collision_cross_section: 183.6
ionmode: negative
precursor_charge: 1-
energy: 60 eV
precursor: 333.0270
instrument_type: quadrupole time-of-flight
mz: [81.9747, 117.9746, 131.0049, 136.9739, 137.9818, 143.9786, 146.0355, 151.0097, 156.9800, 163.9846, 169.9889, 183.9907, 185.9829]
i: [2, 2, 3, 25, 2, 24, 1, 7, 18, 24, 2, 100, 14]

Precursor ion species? [M-H]-
Neutral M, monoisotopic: 334.0336
What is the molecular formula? C14H8F2N4O2S
Present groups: amide; benzene ring; pyridine; thiazole; aryl fluoride
Best-matching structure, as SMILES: NC(=O)c1ccc(C(=O)Nc2nc3cc(F)c(F)cc3s2)nc1
